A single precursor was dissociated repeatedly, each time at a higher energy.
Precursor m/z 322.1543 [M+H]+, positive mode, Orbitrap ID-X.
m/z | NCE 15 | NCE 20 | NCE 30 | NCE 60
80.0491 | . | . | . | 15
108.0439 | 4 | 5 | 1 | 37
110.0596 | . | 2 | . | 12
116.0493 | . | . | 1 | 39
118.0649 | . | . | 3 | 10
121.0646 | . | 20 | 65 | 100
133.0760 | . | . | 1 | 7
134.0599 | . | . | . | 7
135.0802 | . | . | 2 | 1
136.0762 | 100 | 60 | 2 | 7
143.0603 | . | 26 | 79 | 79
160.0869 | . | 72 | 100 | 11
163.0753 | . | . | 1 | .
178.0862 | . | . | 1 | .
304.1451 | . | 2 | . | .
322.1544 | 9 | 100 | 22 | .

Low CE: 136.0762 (C8H10NO+) most intense. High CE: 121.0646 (C8H9O+) most intense.
FRAGMENTS	160.0869 C9H10N3+, 143.0603 C9H7N2+, 136.0762 C8H10NO+, 121.0646 C8H9O+, 118.0649 C8H8N+, 116.0493 C8H6N+
FORMULA	C19H19N3O2
SMILES	c12ccccc1[nH]cc2C=NNC(=O)CCc1ccc(OC)cc1
